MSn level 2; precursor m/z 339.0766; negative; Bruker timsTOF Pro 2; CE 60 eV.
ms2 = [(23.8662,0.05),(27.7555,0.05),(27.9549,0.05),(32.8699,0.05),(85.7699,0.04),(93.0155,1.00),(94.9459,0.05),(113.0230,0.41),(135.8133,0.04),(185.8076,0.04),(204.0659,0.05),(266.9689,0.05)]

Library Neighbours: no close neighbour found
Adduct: [M-H]-
Neutral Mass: 340.0835
Formula: C16H12F4N2O2
Precursor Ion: C16H11F4N2O2-
Smiles: CNC(=O)C(NC(=O)c1cc(F)cc(F)c1)c1ccc(F)c(F)c1
